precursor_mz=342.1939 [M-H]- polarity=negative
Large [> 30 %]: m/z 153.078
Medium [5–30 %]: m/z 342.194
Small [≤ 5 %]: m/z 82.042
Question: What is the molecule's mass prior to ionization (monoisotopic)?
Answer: 343.2008
Question: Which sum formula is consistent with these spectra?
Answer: C18H25N5O2
Question: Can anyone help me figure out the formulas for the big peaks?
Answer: 153.078 C6H9N4O-
Question: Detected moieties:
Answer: amide; alcohol; tertiary amine; benzene ring; piperidine
Question: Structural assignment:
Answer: Cn1nncc1CNC(=O)CC1(O)CCCN(Cc2ccccc2)C1
Question: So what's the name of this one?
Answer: 2-(1-benzyl-3-hydroxypiperidin-3-yl)-N-[(1-methyl-1H-1,2,3-triazol-5-yl)methyl]acetamide
Question: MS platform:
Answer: Bruker timsTOF Pro 2
Question: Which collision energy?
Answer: 20 eV
Question: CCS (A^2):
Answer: 186.1
